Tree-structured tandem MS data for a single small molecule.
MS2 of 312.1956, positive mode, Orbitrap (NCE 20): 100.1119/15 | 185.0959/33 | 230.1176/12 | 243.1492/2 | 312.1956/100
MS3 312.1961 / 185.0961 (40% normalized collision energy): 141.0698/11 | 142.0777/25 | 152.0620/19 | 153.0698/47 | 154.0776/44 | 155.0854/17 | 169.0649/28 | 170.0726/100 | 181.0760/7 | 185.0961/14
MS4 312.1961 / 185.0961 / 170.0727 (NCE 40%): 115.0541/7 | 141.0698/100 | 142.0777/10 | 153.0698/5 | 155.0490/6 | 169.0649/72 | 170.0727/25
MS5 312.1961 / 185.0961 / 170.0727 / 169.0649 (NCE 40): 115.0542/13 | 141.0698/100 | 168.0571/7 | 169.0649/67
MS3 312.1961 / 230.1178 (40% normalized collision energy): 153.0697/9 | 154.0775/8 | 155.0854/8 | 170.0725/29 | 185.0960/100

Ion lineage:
C20H26NO2+, minus C7H13NO gives C13H13O+, minus CH3 gives C12H10O+, minus H gives C12H9O+
C20H26NO2+, minus C6H10 gives C14H16NO2+
Question: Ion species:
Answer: [M+H]+
Question: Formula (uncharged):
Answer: C20H25NO2
Question: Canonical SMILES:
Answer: COc1ccc2cc(C(C)C(=O)NC3CCCCC3)ccc2c1
Question: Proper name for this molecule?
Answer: N-cyclohexyl-2-(6-methoxy-2-naphthyl)propanamide
